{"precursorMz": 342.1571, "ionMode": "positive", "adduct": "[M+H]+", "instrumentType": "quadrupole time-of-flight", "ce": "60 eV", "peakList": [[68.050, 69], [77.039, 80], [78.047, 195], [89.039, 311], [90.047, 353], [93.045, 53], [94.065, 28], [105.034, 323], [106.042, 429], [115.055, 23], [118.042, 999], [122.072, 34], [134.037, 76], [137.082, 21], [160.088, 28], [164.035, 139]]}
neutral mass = 341.1488
formula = C17H19N5O3
precursor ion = C17H20N5O3+
fragments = 106.042 C5H4N3+; 105.034 C7H5O+; 90.047 C7H6+
smiles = [O-][N+](=O)c1ccc(C(=O)NCc2nnc(C3CC3)n2C2CC2)c(C)c1
